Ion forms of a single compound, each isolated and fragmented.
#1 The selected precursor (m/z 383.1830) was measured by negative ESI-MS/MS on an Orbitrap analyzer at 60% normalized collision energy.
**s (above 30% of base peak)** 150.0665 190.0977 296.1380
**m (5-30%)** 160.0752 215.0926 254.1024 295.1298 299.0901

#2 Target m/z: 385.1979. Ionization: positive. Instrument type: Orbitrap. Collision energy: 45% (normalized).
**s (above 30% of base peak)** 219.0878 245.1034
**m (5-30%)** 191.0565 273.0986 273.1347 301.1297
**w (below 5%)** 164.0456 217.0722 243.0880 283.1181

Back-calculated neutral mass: 384.1903 from 383.1830 as [M-H]-, 384.1906 from 385.1979 as [M+H]+.
State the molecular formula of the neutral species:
C19H24N6O3
Annotate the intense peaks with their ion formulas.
from the [M-H]- precursor, 295.1298 C15H15N6O-; 215.0926 C11H11N4O-; 160.0752 C8H8N4-; 150.0665 C7H8N3O-
SMILES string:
CCn1c(N2CCC(c3nc(C(C)C)no3)CC2)nc2cc(C(=O)O)cnc21
